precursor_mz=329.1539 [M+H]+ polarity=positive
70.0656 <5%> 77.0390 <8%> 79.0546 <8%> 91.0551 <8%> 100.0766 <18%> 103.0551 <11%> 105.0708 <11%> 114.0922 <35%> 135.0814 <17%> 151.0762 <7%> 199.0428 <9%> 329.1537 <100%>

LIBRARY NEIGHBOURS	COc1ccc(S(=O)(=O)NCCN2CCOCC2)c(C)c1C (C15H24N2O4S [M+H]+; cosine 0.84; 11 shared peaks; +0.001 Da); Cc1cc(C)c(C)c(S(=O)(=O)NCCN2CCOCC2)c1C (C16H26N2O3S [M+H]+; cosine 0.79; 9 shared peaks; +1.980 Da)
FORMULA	C15H24N2O4S
GROUPS	methoxy, tertiary amine, sulfonamide, benzene ring, morpholine
SMILES	CCc1cc(S(=O)(=O)NCCN2CCOCC2)ccc1OC
INSTRUMENT	Bruker timsTOF Pro 2
COLLISION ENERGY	20/40/60 eV combined
CCS	178.9
